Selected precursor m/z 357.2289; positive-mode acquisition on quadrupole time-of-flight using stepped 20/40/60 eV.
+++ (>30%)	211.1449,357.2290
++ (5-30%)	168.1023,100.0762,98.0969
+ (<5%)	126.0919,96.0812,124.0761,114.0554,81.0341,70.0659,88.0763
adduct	[M+H]+
neutral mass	356.2212
precursor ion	C20H29N4O2+
formula	C20H28N4O2
smiles	Cn1c(CCN2CCCC(C(=O)N3CCOCC3)C2)nc2ccccc21
